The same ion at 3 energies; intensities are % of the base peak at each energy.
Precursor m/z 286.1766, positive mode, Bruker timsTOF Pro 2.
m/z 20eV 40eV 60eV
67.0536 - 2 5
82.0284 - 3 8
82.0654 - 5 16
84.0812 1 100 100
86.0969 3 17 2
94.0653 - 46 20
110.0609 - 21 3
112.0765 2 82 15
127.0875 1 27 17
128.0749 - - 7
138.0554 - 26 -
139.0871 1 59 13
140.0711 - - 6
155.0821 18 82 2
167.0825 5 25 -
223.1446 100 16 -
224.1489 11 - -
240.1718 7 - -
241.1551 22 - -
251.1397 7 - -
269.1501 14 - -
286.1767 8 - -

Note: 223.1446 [C12H19N2O2+] is the top peak at low CE, replaced by 84.0812 [C5H10N+] once the energy is high.
Question: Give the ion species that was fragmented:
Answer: [M+H]+
Question: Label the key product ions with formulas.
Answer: 269.1501 C13H21N2O4+; 241.1551 C12H21N2O3+; 223.1446 C12H19N2O2+; 167.0825 C8H11N2O2+; 155.0821 C7H11N2O2+; 139.0871 C7H11N2O+; 138.0554 C7H8NO2+; 127.0875 C6H11N2O+
Question: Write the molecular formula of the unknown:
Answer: C13H23N3O4
Question: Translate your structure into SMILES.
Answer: C(C)(C)CC(NC(=O)C1CCCN(C(N)=O)C1)C(=O)O
